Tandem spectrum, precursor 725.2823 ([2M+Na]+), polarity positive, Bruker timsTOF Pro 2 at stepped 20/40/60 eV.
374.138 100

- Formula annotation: C21H21NO4
